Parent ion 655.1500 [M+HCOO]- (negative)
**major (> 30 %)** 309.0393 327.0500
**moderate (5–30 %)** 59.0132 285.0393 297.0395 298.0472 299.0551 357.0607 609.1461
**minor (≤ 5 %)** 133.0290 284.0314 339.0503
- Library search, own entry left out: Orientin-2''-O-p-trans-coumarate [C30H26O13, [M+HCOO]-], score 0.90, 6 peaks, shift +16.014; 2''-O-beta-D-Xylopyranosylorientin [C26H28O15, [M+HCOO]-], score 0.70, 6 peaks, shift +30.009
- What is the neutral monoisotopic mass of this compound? 610.1534
- Assigned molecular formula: C27H30O16
- MS2 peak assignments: 609.1461 C27H29O16-, 327.0500 C17H11O7-, 309.0393 C17H9O6-, 299.0551 C16H11O6-, 297.0395 C16H9O6-
- Which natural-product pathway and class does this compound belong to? Shikimates and Phenylpropanoids > Flavonoids
- Structure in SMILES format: OC1C(O)C(CO)OC(c2c(O)cc(O)c3c(=O)cc(-c4ccc(O)c(O)c4)oc23)C1OC1OC(CO)C(O)C(O)C1O
- Exam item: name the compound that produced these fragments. 2''-O-beta-L-galactopyranosylorientin
- Taxonomic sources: Trollius ledebouri, Cannabis sativa
- Which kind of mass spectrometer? Orbitrap ID-X
- Energy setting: merged NCE 15/20/60
